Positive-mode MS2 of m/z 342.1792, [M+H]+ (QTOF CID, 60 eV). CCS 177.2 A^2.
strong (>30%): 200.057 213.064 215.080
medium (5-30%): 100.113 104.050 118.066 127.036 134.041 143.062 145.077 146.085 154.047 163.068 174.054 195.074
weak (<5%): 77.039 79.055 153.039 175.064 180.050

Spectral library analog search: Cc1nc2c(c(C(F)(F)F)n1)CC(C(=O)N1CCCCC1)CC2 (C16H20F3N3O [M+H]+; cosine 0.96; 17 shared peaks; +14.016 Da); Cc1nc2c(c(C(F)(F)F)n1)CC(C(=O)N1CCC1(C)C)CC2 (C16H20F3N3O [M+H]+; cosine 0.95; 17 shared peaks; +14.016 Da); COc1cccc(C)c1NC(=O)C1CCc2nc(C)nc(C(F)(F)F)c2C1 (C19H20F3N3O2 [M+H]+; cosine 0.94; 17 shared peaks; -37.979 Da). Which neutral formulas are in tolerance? C17H22F3N3O (+1.3 ppm), C11H24FN5O6 (+2.5 ppm), C17H28ClN3S (+7.8 ppm), C15H30ClFNO2P (+9.5 ppm); 41 CHNOPSFCl formulas within 10 ppm. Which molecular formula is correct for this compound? C17H22F3N3O. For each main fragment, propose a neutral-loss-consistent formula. 215.080 C10H10F3N2+, 213.064 C10H8F3N2+, 200.057 C9H7F3N2+, 174.054 C8H7F3N+, 100.113 C6H14N+. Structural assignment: Cc1nc2c(c(C(F)(F)F)n1)CC(C(=O)N1C(C)CCC1C)CC2. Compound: 6-(2,5-dimethylpyrrolidine-1-carbonyl)-2-methyl-4-(trifluoromethyl)-5,6,7,8-tetrahydroquinazoline.
